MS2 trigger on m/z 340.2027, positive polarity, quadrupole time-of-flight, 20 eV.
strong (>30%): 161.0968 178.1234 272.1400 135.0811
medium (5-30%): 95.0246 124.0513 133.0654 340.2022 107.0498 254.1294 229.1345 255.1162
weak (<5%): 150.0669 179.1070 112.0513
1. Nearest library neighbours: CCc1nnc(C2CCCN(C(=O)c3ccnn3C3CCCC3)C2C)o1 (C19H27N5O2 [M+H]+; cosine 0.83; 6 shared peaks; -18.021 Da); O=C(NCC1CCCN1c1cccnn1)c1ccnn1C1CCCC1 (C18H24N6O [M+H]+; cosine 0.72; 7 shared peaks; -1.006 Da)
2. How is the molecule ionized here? [M+H]+
3. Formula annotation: C20H25N3O2
4. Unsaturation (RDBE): 10
5. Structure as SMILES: n1ccc(C(=O)NC2CC2c2ccc(OCC)cc2)n1C1CCCC1
